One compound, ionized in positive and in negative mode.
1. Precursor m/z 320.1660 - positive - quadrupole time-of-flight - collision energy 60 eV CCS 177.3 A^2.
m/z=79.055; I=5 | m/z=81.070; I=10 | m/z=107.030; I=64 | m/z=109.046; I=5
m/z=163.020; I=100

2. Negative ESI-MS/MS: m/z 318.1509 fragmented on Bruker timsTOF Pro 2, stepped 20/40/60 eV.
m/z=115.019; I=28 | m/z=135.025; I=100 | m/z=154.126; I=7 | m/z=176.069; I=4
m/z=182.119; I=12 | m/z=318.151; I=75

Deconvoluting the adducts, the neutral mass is 319.1587 from 320.1660 as [M+H]+; 319.1582 from 318.1509 as [M-H]-.
Q: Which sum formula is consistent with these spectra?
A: C18H22FNO3
Q: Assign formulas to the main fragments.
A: from the [M+H]+ precursor, 163.020 C9H4FO2+; 109.046 C7H6F+; 107.030 C7H4F+; 81.070 C6H9+; 79.055 C6H7+
Q: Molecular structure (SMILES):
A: O=C(NCC1(CCO)CCCCC1)c1cc2cc(F)ccc2o1
Q: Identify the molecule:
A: 5-fluoro-N-{[1-(2-hydroxyethyl)cyclohexyl]methyl}-1-benzofuran-2-carboxamide
